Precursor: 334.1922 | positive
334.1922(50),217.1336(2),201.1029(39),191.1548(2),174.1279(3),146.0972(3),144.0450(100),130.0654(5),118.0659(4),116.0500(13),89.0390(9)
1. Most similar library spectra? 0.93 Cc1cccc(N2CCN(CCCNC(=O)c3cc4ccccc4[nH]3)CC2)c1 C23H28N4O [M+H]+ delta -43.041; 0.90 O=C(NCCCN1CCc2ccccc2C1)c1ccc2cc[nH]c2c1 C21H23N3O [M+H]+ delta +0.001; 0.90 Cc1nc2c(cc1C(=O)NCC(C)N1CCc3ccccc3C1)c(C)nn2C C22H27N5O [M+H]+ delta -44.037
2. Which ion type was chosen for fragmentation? [M+H]+
3. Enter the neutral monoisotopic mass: 333.1841
4. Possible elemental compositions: C10H26ClF2N7O (-1.9 ppm), C21H23N3O (+2.4 ppm), C13H27F4N3S (-3.8 ppm), C14H20FN9 (+7.1 ppm), C15H28ClN3O3 (+9.0 ppm); 26 CHNOPSFCl formulas within 10 ppm
5. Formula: C21H23N3O
6. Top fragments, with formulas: 201.1029 C12H13N2O+, 146.0972 C10H12N+, 144.0450 C9H6NO+, 130.0654 C9H8N+, 118.0659 C8H8N+, 116.0500 C8H6N+, 89.0390 C7H5+
7. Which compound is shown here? N-[3-(1,2,3,4-tetrahydroisoquinolin-2-yl)propyl]-1H-indole-2-carboxamide
8. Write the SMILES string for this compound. O=C(NCCCN1CCc2ccccc2C1)c1cc2ccccc2[nH]1
9. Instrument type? Bruker timsTOF Pro 2
10. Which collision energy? stepped 20/40/60 eV
11. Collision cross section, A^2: 183.6
